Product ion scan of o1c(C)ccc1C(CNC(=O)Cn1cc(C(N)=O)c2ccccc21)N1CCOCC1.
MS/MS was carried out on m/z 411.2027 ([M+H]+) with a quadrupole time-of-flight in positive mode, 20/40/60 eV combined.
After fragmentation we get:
Major: m/z 130.066 [C9H8N+] / 324.135 [C18H18N3O3+]
Moderate: m/z 95.050 [C6H7O+] / 173.072 [C10H9N2O+] / 228.077 [C12H10N3O2+] / 281.130 [C17H17N2O2+] / 307.109 [C18H15N2O3+]
Minor: m/z 88.076 [C4H10NO+] / 107.050 [C7H7O+] / 128.050 [C9H6N+] / 144.045 [C9H6NO+] / 185.072 [C11H9N2O+]
Ion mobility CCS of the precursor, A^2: 191.4
